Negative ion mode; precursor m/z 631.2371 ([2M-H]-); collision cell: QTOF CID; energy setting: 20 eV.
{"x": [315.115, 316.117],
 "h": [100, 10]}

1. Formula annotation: C17H17FN2O3
